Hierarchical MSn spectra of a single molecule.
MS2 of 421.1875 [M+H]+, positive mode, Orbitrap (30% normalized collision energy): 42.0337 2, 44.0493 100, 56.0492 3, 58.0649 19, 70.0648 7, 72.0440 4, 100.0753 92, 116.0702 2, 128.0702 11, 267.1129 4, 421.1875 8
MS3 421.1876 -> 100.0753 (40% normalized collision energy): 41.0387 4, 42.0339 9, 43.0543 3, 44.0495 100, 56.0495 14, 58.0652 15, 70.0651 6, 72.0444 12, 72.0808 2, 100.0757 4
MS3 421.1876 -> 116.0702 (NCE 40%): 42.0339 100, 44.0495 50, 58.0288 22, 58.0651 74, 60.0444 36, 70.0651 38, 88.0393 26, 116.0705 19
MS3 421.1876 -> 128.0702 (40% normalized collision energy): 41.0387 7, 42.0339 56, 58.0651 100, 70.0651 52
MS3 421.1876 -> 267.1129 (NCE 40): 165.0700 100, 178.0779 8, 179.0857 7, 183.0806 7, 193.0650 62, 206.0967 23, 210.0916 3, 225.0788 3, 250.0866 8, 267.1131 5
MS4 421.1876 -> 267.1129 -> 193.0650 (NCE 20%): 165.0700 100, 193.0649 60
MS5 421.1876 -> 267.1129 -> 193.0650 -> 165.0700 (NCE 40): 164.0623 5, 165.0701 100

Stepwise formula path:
C23H25N4O4+ -(C18H15N3O3)-> C5H10NO+
C23H25N4O4+ -(C18H15N3O2)-> C5H10NO2+
C23H25N4O4+ -(C17H15N3O2)-> C6H10NO2+
C23H25N4O4+ -(C7H10N2O2)-> C16H15N2O2+
Question: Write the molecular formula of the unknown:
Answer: C23H24N4O4
Question: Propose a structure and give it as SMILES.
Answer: Cn1c(=O)oc2ccc(-c3ccc(CC(C#N)NC(=O)C4CNCCCO4)cc3)cc21
Question: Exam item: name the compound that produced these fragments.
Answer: brensocatib
